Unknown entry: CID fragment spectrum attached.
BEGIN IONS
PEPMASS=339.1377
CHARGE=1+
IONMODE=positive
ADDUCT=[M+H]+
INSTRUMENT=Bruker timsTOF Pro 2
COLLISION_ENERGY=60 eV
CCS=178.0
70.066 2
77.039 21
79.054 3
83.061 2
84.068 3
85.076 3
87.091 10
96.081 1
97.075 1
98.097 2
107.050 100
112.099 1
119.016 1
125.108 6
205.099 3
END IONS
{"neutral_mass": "338.1300", "precursor_ion": "C16H23N2O4S+", "fragments": "107.050 C7H7O+, 87.091 C4H11N2+, 77.039 C6H5+", "diagnostic_ions": "107.050 = hydroxybenzyl, 77.039 = phenyl", "formula": "C16H22N2O4S", "rdbe": "7", "groups": "amide; phenol; tertiary amine; benzene ring; piperazine", "smiles": "C(C(=O)N1CCN(C2CCS(=O)(=O)C2)CC1)c1ccc(O)cc1"}
